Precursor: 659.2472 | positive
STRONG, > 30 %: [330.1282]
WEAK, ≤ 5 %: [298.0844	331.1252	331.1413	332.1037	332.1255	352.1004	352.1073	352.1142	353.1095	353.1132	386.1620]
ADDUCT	[2M+H]+
FORMULA	C17H19N3O2S
RDBE	10
INSTRUMENT	Bruker timsTOF Pro 2
COLLISION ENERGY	20 eV
CCS	246.7
